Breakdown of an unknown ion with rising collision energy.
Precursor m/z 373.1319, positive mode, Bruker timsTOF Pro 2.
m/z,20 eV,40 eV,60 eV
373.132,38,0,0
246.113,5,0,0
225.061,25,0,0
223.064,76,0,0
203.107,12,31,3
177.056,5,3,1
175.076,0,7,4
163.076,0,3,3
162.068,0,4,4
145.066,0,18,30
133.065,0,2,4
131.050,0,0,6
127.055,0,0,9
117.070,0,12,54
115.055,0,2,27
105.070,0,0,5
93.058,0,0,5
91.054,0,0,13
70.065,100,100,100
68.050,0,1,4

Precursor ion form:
[M+H]+
Which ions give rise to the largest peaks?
223.064 C11H12ClN2O+; 203.107 C13H15O2+; 145.066 C10H9O+; 117.070 C9H9+; 115.055 C9H7+; 91.054 C7H7+; 70.065 C4H8N+
Give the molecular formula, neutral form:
C20H21ClN2O3
Can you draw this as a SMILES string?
O=C(Nc1cccc(Cl)c1)N1CCCC1c1ccc2c(c1)OCCCO2
